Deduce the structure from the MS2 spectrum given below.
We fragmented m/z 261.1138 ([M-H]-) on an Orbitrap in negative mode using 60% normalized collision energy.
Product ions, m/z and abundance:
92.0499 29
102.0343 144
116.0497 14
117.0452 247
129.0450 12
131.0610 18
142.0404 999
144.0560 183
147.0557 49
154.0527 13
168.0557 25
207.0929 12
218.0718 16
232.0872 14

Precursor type [M-H]-; M(neutral) = 261.1138 + 1.0073 = 262.1211 Da.
Formula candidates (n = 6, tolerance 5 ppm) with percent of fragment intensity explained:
C8H18N6O2S -0.5 ppm, 2%
C8H15F5N4 -2.3 ppm, 1%
C16H14N4 -2.9 ppm, 96%
With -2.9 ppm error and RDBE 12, C16H14N4 fits the fragments better than the alternatives.
Explaining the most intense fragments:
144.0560 C8H6N3-, loss of C8H7N
142.0404 C8H4N3-, loss of C8H9N
117.0452 C7H5N2-, loss of C9H8N2
102.0343 C7H4N-, loss of C9H9N3
Structural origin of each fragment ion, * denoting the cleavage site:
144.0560 *Nc1ncnc2ccccc12
142.0404 *Nc1ncnc2ccccc12
102.0343 *CC(*)c1cccnc1
Record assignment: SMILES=n1cnc2ccccc2c1NC1CC1c1cccnc1; formula=C16H14N4
